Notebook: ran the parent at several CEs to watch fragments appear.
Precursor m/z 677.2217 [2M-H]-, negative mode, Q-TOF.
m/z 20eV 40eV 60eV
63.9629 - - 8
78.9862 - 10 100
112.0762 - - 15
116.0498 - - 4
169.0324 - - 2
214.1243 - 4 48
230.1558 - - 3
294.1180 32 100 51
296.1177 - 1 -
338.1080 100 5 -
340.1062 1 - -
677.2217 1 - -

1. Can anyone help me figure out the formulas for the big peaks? 294.1180 C15H20NO3S-; 214.1243 C14H16NO-; 112.0762 C6H10NO-; 78.9862 CH3O2S-
2. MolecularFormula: C16H21NO5S
3. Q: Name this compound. 1-({[2-(methanesulfonylmethyl)phenyl]methyl}carbamoyl)cyclopentane-1-carboxylic acid
4. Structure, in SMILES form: CS(=O)(=O)Cc1ccccc1CNC(=O)C1(C(=O)O)CCCC1
